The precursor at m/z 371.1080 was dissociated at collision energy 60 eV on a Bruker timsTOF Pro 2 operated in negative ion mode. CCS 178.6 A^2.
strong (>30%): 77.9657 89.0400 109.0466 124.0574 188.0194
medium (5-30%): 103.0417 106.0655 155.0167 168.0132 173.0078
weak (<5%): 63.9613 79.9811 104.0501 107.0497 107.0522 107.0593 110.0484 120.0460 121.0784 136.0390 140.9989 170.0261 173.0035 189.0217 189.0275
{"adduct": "[M-H]-", "formula": "C16H21FN2O5S", "smiles": "Cc1cc(C(=O)O)c(F)c(S(=O)(=O)N2CCCC(CC(N)=O)CC2)c1"}
